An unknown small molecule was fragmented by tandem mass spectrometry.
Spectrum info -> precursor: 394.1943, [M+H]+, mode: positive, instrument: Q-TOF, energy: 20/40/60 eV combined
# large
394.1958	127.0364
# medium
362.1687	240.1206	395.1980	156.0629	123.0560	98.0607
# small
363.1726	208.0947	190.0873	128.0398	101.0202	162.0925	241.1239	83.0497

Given [M+H]+, one obtains M = 394.1943 - 1.0073 = 393.1870 Da.
Formula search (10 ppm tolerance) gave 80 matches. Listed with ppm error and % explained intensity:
C13H25F2N9OS -0.2 ppm, 91%
C17H26F3N3O4 -1.3 ppm, 91%
C20H25F2N3O3 +1.6 ppm, 91%
C14H26F2N7O2P +4.2 ppm, 91%
The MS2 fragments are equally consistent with C20H25F2N3O3 and with C17H26F3N3O4; C20H25F2N3O3 is the formula (+1.6 ppm, RDBE 9).
Product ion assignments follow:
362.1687 C19H22F2N3O2+, loss of methanol (CH4O)
240.1206 C13H16F2NO+, loss of C7H10N2O2
208.0947 C12H12F2N+, loss of C8H14N2O3
156.0629 C8H8F2N+, loss of C12H18N2O3
127.0364 C7H5F2+, loss of C13H21N3O3
Bond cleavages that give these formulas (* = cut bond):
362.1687 *C1(c2nc(C3CCOCC3)no2)CCN(Cc2cc(F)ccc2F)CC1
240.1206 *C1(OC)CCN(Cc2cc(F)ccc2F)CC1
208.0947 *C1(*)CCN(Cc2cc(F)ccc2F)CC1
127.0364 *Cc1cc(F)ccc1F
Answer: 1-[(2,5-difluorophenyl)methyl]-4-methoxy-4-[3-(oxan-4-yl)-1,2,4-oxadiazol-5-yl]piperidine; C20H25F2N3O3; COC1(c2nc(C3CCOCC3)no2)CCN(Cc2cc(F)ccc2F)CC1
